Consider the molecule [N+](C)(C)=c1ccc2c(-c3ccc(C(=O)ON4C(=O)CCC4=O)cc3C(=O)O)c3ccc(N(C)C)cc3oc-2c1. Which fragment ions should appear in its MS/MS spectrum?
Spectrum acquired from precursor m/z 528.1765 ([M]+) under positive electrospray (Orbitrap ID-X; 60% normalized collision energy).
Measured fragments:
STRONG | 151.0752, 341.1656, 386.1634
MEDIUM | 152.0785, 178.0945, 298.1247, 418.1538
